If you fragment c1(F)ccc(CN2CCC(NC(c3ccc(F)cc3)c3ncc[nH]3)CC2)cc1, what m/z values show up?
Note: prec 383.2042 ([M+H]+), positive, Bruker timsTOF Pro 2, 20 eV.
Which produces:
> 30 %: 175.0674 [C10H8FN2+] 209.1459 [C12H18FN2+]
5–30 %: 192.1193 [C12H15FN+] 315.1677 [C19H21F2N2+] 383.2053 [C22H25F2N4+]
≤ 5 %: 164.0879 [C10H11FN+]
